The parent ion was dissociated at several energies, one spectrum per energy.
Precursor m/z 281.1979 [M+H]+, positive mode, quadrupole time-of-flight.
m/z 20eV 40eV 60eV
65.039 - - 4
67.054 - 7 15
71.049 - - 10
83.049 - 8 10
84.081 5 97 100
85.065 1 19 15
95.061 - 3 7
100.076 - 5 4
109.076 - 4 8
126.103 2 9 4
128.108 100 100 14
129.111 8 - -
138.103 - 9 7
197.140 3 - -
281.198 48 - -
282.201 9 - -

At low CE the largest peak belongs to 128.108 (C7H14NO+); by high CE, 84.081 (C5H10N+) is largest.
Fragments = 128.108 C7H14NO+, 85.065 C5H9O+, 84.081 C5H10N+, 83.049 C5H7O+, 71.049 C4H7O+, 67.054 C5H7+
Formula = C14H24N4O2
Smiles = Cc1nn(C)c(C)c1NC(=O)CN(C)CC1CCCO1
